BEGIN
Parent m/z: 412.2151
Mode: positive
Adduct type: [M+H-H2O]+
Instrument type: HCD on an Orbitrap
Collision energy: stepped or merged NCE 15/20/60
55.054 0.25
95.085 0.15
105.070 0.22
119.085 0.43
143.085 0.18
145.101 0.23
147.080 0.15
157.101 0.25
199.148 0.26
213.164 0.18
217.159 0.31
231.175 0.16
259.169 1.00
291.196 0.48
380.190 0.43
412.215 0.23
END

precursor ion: C21H34NO5S+
neutral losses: CH4O (methanol) to 380.190
formula: C21H35NO6S
rdbe: 5
groups: carboxylic acid; lactone; alcohol; methoxy; primary amine; thioether
smiles: COC1C=CC(C)(O)C(SCC(N)C(=O)O)CC(=O)OC(C)C(C)CCC=C1C
